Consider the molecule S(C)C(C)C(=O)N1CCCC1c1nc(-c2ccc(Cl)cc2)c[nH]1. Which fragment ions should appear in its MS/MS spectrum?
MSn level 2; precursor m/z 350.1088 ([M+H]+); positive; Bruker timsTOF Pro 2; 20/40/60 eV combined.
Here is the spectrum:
70.0655 = 62 <C4H8N+>, 75.0265 = 41 <C3H7S+>, 117.0580 = 365, 125.0162 = 41, 152.0268 = 63, 179.0376 = 130 <C9H8ClN2+>, 195.0921 = 58 <C13H11N2+>, 196.0992 = 43 <C13H12N2+>, 216.0451 = 128, 229.0532 = 67 <C13H10ClN2+>, 231.0687 = 999 <C13H12ClN2+>, 248.0948 = 45 <C13H15ClN3+>, 350.1093 = 818 <C17H21ClN3OS+>
Collision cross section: 185.6
